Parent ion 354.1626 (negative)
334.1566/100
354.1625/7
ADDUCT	[M-H]-
CANDIDATE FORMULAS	C12H24ClF2N7O (0.0 ppm), C20H22FN3O2 (+0.8 ppm), C14H27ClFN3O4 (+6.9 ppm), C10H26N7O5P (-9.6 ppm); 44 CHNOPSFCl formulas within 10 ppm
FORMULA	C20H22FN3O2
FRAGMENTS	334.1566 C20H20N3O2-
GROUPS	amide, aniline nitrogen, benzene ring, aryl fluoride
SMILES	c1(F)ccc(C(=O)NCC(C)N2CCc3ccccc32)cc1NC(C)=O
NAME	N-[2-(2,3-dihydro-1H-indol-1-yl)propyl]-3-acetamido-4-fluorobenzamide
INSTRUMENT	Bruker timsTOF Pro 2
COLLISION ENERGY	20 eV
CCS	195.8
